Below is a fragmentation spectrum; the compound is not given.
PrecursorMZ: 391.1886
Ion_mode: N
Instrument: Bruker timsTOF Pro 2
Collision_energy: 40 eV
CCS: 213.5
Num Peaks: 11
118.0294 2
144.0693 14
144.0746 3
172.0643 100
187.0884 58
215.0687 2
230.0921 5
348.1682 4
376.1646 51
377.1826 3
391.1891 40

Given [M-H]-, one obtains M = 391.1886 + 1.0073 = 392.1959 Da.
formula_candidates=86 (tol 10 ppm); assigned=C21H24N6O2; error=-0.5 ppm; rdbe=13
Candidate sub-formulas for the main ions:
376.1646 C20H20N6O2-, loss of a methyl radical (CH3)
230.0921 C12H12N3O2-, loss of C9H11N3
187.0884 C11H11N2O-, loss of C10H12N4O
144.0693 C9H8N2-, loss of C12H15N4O2
Cleaved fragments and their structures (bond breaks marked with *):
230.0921 *NC(=O)c1nc(-c2cccc(OC)c2)[nH]c1C
187.0884 *c1nc(-c2cccc(OC)c2)[nH]c1C
Assigned: 2-(3-methoxyphenyl)-5-methyl-N-[1-(pyrimidin-2-yl)piperidin-4-yl]-1H-imidazole-4-carboxamide / C21H24N6O2 / COc1cccc(-c2nc(C(=O)NC3CCN(c4ncccn4)CC3)c(C)[nH]2)c1
